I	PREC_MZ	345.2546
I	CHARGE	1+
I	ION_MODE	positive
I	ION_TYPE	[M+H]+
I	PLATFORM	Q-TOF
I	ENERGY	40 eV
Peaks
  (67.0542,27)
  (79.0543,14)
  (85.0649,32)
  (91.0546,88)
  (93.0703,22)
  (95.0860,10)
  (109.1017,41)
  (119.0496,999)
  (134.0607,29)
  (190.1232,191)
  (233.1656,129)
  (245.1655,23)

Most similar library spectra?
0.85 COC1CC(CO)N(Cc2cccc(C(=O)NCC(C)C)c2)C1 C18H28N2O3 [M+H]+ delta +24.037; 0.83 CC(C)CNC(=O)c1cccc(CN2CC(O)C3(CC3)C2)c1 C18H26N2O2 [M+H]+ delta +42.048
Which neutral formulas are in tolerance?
C19H37O3P (-2.1 ppm), C21H32N2O2 (+2.7 ppm), C16H33ClN6 (+5.2 ppm), C16H32F4N2O (+6.5 ppm), C18H33F5 (-8.5 ppm); 14 CHNOPSFCl formulas within 10 ppm
Predicted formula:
C21H32N2O2
Ion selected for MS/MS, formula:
C21H33N2O2+
Key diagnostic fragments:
91.0546 = benzyl/tropylium
How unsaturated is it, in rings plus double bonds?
7
Can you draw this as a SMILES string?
CCC(C)NC(=O)c1cccc(CNC2CCOC3(CCCC3)C2)c1
